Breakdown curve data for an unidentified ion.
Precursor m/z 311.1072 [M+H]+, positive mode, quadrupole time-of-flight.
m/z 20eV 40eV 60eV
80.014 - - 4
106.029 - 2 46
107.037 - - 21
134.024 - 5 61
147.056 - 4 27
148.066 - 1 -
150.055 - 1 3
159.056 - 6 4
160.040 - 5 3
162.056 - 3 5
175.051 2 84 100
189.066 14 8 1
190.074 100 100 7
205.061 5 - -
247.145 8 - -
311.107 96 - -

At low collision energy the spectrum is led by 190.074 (C10H10N2O2+); at high energy, 175.051 (C9H7N2O2+) takes over.
Question: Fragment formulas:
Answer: 190.074 C10H10N2O2+; 189.066 C10H9N2O2+; 175.051 C9H7N2O2+; 147.056 C8H7N2O+
Question: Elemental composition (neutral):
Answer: C14H18N2O4S
Question: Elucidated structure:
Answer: CCCCS(=O)(=O)Cc1nc2ccc(OC)cc2c(=O)[nH]1
